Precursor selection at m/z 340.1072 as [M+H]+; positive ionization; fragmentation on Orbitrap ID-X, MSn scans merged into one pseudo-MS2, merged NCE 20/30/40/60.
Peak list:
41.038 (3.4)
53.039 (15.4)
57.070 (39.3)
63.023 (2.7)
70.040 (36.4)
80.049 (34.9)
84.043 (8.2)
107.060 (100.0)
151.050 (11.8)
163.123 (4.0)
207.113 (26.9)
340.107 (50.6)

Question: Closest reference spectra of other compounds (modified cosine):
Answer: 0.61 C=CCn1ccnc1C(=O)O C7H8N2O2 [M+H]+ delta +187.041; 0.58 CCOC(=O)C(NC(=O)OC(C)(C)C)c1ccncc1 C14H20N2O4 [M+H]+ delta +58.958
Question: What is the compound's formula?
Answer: C13H17N5O4S
Question: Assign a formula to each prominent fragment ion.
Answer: 84.043 C2H4N4+; 70.040 C2H4N3+; 57.070 C4H9+; 53.039 C4H5+; 41.038 C3H5+
Question: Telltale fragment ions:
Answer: 57.070 = butyl cation
Question: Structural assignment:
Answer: CCCCOC(=O)Nc1ccc(S(=O)(=O)Nn2cnnc2)cc1
